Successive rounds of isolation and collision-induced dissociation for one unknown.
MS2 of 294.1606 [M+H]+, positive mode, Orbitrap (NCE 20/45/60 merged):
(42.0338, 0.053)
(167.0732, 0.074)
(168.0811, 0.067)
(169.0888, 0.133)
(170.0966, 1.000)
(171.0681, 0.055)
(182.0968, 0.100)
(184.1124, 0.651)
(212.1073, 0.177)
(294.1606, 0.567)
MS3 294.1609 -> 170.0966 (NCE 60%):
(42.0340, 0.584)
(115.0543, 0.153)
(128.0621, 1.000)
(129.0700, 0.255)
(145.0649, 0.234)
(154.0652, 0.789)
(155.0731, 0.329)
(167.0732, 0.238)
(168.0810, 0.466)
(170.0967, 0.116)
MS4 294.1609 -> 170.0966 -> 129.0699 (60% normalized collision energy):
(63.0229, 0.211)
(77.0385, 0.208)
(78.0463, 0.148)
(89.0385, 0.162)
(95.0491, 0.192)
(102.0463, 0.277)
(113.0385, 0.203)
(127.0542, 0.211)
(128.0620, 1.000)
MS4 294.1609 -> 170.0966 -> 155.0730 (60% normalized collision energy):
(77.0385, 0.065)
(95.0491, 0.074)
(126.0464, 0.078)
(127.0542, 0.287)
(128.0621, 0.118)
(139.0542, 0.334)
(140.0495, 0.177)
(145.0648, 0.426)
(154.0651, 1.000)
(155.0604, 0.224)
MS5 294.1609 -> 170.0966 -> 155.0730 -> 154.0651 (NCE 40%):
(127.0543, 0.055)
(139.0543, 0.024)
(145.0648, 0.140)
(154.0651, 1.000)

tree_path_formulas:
C18H20N3O+ -(C6H8N2O)-> C12H12N+ -(C2H3N)-> C10H9+
C18H20N3O+ -(C6H8N2O)-> C12H12N+ -(CH3)-> C11H9N+ -(H)-> C11H8N+
{"formula": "C18H19N3O", "smiles": "Cc1nccn1CC1CCc2c(c3ccccc3n2C)C1=O", "name": "ondansetron"}
